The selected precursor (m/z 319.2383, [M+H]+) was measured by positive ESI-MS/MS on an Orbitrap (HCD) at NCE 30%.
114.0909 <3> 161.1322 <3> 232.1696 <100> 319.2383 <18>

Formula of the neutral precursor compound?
C19H30N2O2
Rings/DBs:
6
Compound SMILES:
CC(C)Cc1ccc(C(C)C(=O)NCCN2CCOCC2)cc1
